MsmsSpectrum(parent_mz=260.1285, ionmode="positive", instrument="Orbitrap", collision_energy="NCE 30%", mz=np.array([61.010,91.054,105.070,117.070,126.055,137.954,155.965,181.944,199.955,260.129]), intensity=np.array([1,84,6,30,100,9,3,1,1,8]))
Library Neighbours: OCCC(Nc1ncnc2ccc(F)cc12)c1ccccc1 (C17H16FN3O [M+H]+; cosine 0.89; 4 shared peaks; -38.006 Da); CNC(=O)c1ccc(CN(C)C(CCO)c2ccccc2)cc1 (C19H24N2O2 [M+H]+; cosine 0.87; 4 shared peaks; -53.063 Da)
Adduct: [M+H]+
Neutral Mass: 259.1208
Formula: C15H17NO3
Fragments: 126.055 C6H8NO2+, 117.070 C9H9+, 91.054 C7H7+
Diagnostic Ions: 91.054 = benzyl/tropylium
Smiles: Cc1c(O)c(=O)ccn1C(CO)Cc1ccccc1
